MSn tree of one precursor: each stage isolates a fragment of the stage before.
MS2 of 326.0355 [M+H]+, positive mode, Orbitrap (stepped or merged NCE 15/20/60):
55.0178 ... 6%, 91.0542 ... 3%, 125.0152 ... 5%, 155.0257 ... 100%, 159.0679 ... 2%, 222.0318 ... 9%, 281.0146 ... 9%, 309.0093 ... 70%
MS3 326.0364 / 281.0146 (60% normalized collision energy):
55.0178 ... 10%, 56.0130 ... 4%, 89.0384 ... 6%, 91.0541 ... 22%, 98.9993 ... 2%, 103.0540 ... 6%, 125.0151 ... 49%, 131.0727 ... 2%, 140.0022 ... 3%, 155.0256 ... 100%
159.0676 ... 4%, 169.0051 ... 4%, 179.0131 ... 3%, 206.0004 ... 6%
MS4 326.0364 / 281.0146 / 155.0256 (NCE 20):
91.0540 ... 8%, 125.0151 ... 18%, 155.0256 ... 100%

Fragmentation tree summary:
C13H13ClN3O3S+, minus CH3NO gives C12H10ClN2O2S+
Question: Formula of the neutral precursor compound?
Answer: C13H12ClN3O3S
Question: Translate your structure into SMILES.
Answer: COc1ccc(Cl)cc1-c1cc(=O)[nH]c(=S)n1CC(N)=O
